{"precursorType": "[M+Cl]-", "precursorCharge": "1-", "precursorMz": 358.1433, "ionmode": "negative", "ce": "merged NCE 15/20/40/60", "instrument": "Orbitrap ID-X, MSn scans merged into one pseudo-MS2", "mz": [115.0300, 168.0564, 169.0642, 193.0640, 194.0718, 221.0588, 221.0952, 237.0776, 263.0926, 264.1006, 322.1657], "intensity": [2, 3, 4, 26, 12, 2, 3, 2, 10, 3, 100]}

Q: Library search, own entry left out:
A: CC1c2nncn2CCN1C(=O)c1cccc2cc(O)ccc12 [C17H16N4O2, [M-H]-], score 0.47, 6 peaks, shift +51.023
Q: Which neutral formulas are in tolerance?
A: C10H25N7O3S (-0.2 ppm), C17H25NO5 (+1.9 ppm), C18H21N5O (-2.2 ppm); 11 CHNOPSFCl formulas within 5 ppm
Q: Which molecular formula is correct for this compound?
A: C18H21N5O
Q: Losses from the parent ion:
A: ClH (hydrogen chloride) to 322.1657
Q: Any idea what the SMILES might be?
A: CC(CN(C)C)NC(=O)c1cccc2[nH]c(-c3ccncc3)nc12
